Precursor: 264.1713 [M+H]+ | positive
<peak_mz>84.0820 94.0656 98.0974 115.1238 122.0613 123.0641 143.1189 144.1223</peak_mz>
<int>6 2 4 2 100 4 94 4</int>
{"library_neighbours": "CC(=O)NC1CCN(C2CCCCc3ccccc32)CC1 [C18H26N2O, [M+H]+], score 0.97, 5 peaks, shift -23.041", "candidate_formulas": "C7H21N9S (-0.1 ppm), C14H21N3O2 (+2.5 ppm), C13H26ClNO2 (-4.5 ppm), C7H18FN9O (+8.3 ppm); 7 CHNOPSFCl formulas within 10 ppm", "formula": "C14H21N3O2", "smiles": "CCc1[nH]ccc1C(=O)N(C)C1CCCCNC1=O", "name": "2-ethyl-N-methyl-N-(2-oxoazepan-3-yl)-1H-pyrrole-3-carboxamide", "instrument": "Bruker timsTOF Pro 2", "collision_energy": "20 eV"}
